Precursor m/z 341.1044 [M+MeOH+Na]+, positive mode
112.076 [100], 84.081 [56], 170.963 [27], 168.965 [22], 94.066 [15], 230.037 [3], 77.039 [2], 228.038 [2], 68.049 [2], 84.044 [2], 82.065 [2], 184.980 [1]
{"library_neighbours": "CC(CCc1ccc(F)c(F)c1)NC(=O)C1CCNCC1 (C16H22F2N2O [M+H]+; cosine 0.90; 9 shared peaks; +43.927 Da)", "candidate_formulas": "C13H16ClFN2O2 (+1.9 ppm), C10H17ClF2N2O3 (-2.1 ppm), C12H21Cl2FO2 (-4.5 ppm), C8H17Cl2FN6 (+4.8 ppm); 39 CHNOPSFCl formulas within 10 ppm", "formula": "C13H16ClFN2O2", "smiles": "C1CN(Cc2c(F)cccc2Cl)CCN1CC(=O)O", "instrument": "Bruker timsTOF Pro 2", "collision_energy": "40 eV", "ccs": "171.8"}
